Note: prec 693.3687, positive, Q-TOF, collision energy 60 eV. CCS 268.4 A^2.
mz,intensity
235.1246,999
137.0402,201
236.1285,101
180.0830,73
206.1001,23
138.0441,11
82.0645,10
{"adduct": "[2M+H]+", "formula": "C18H23FN4O2", "precursor_ion": "C36H47F2N8O4+", "fragments": "235.1246 C13H16FN2O+, 137.0402 C8H6FO+", "smiles": "CCCc1noc(CN2CCN(C(=O)c3ccc(C)c(F)c3)CC2)n1", "name": "1-(3-fluoro-4-methylbenzoyl)-4-[(3-propyl-1,2,4-oxadiazol-5-yl)methyl]piperazine"}
